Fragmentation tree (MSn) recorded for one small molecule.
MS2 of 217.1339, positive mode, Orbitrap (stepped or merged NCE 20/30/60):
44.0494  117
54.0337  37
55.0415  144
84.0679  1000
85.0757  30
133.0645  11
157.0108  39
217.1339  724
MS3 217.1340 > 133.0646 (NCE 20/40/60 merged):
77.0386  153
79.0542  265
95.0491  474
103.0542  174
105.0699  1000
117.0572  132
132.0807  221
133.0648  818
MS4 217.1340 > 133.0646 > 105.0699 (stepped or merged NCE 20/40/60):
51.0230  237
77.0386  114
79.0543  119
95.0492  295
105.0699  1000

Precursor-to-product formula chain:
C13H17N2O+ -(C4H8N2)-> C9H9O+ -(CO)-> C8H9+
{"adduct": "[M+H]+", "formula": "C13H16N2O", "class": "Benzenoids / Phenol ethers", "smiles": "c1ccc(C2CC2)c(OCC2=NCCN2)c1", "name": "cirazoline"}
